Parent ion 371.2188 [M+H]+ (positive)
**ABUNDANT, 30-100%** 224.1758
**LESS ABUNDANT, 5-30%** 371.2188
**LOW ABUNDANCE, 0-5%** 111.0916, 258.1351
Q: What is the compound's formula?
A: C19H26N6O2
Q: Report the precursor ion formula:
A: C19H27N6O2+
Q: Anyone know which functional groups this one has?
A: amide; tertiary amine; pyridine; piperidine; piperazine
Q: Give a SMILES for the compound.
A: O=C(CN1CCN(Cc2nc(-c3ccccn3)no2)CC1)N1CCCCC1
Q: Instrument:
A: Orbitrap ID-X
Q: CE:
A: NCE 20
